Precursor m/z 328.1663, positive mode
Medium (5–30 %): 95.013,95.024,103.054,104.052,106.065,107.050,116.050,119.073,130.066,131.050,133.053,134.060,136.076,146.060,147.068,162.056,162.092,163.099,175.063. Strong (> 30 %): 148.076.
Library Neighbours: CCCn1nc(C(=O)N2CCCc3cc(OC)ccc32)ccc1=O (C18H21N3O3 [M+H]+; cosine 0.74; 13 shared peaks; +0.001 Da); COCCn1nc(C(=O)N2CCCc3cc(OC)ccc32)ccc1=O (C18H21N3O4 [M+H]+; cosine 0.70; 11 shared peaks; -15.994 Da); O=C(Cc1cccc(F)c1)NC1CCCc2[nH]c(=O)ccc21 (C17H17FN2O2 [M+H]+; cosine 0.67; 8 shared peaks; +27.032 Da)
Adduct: [M+H]+
Neutral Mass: 327.1583
Formula: C18H21N3O3
Smiles: CCCn1nc(C(=O)N2CCCc3cccc(OC)c32)ccc1=O
Instrument: Bruker timsTOF Pro 2
Collision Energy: 60 eV
Ccs: 173.9
